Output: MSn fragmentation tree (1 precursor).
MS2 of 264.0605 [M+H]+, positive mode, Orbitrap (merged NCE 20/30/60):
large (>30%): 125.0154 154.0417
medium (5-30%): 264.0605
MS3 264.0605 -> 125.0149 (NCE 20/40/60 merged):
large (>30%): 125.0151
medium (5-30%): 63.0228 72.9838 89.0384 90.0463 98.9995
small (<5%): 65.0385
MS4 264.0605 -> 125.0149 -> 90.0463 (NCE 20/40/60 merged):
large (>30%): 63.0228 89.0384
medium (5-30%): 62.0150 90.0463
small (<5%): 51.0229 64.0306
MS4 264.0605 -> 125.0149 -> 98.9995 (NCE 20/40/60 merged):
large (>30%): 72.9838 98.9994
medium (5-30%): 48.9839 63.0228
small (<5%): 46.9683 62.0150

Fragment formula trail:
C14H15ClNS+ -(C7H9NS)-> C7H6Cl+ -(Cl)-> C7H6+
C14H15ClNS+ -(C7H9NS)-> C7H6Cl+ -(C2H2)-> C5H4Cl+
FORMULA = C14H14ClNS
CLASS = Thienopyridines
SMILES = Clc1ccccc1CN1CCc2sccc2C1
NAME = ticlopidine
